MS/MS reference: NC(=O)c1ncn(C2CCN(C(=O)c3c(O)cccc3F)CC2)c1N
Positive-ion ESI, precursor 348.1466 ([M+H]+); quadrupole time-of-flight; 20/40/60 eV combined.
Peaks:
# Peak m/z | Abundance [%] | annotation
84.082 | 36 | C5H10N+
110.035 | 20 | C4H4N3O+
139.019 | 26 | C7H4FO2+
193.109 | 13 | C9H13N4O+
222.093 | 15 | C12H13FNO2+
248.047 | 6 | 
331.121 | 100 | C16H16FN4O3+
348.147 | 8 | C16H19FN5O3+
